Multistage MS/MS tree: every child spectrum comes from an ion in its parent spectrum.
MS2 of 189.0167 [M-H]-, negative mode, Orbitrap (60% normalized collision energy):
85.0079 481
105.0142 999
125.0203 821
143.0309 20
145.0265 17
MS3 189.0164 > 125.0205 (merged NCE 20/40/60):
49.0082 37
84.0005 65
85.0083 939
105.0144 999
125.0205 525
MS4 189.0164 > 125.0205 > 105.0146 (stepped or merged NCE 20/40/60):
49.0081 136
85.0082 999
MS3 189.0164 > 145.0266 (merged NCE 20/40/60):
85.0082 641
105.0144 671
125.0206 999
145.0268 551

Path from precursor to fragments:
C8H4F3O2- -(CHFO2)-> C7H3F2- -(FH)-> C7H2F-
C8H4F3O2- -(CO2)-> C7H4F3-
1. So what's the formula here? C8H5F3O2
2. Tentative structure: O=C(O)c1ccc(C(F)F)cc1F
3. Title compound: 4-(difluoromethyl)-2-fluorobenzoic acid
